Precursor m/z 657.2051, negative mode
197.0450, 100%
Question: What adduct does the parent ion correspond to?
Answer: [M-H]-
Question: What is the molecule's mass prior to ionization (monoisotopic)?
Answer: 658.2109
Question: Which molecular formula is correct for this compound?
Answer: C29H38O17
Question: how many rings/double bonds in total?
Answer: 11
Question: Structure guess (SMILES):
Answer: COc1cc(C(=O)OCC2(O)COC(OCC3OC(Oc4c(OC)cc(CO)cc4OC)C(O)C(O)C3O)C2O)cc(OC)c1O
Question: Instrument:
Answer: Orbitrap ID-X
Question: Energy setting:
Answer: NCE 20
